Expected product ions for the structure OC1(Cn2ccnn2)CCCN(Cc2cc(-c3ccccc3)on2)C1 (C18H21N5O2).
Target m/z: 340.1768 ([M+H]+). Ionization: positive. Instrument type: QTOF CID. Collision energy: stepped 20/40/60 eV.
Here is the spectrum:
Mass	Abund (%)	annotation
340.1773	82	C18H22N5O2+
271.1446	17	C16H19N2O2+
253.1339	100	C16H17N2O+
241.1342	8	C15H17N2O+
195.1244	26	C9H15N4O+
158.0606	6	C10H8NO+
147.0921	7	C9H11N2+
130.0655	10	C9H8N+
126.0917	33	C7H12NO+
109.0889	13	C7H11N+
108.0811	7	C7H10N+
105.0339	19
103.0547	15
98.0605	9	C5H8NO+
96.0811	20	C6H10N+
77.0390	13	C6H5+
CCS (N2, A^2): 183.9
